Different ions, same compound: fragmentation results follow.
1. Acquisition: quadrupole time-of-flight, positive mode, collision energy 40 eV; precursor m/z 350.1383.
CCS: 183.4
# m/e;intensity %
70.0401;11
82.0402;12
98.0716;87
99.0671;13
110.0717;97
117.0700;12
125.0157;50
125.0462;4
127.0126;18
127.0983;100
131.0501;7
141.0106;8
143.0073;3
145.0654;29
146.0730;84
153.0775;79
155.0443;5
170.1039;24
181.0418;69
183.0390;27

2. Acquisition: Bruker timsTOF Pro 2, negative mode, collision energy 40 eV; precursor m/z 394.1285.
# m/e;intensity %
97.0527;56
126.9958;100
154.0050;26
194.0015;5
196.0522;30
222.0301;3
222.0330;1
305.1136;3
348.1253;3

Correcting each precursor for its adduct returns 349.1310 from 350.1383 as [M+H]+; 349.1303 from 394.1285 as [M+HCOO]-.
Question: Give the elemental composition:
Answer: C16H20ClN5O2
Question: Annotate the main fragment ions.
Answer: from the [M+H]+ precursor, 181.0418 C10H10ClO+; 153.0775 C6H9N4O+; 127.0983 C5H11N4+; 110.0717 C5H8N3+; 98.0716 C4H8N3+
Question: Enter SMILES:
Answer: CCn1cnnc1CNC(=O)NC1CCCOc2cc(Cl)ccc21
